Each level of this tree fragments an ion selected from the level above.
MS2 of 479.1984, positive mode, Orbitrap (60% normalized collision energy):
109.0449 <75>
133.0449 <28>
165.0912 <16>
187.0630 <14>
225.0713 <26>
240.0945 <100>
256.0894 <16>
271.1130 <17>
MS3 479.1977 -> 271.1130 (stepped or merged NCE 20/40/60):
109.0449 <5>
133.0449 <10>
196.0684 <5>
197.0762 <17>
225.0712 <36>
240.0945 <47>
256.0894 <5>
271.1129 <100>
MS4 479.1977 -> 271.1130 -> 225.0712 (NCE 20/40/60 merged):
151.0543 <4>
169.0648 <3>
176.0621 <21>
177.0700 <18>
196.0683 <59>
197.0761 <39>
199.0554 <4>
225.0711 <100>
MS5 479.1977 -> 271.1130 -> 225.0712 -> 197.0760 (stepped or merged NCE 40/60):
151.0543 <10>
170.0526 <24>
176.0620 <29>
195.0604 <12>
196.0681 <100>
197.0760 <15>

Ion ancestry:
C27H28FN2O5+ -(C10H12N2O3)-> C17H16FO2+ -(C2H6O)-> C15H10FO+ -(CO)-> C14H10F+
Precursor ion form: [M+H]+
Molecular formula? C27H27FN2O5
Report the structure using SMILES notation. c1cc(C2c3cc(OC)c(OC)cc3CCN2C(=O)NC(Cc2ccccc2)C(=O)O)ccc1F
